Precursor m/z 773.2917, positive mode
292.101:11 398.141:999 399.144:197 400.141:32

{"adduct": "[2M+Na]+", "neutral_mass": "375.1504", "formula": "C20H25NO4S", "instrument": "Bruker timsTOF Pro 2", "collision_energy": "40 eV", "ccs": "274.9"}
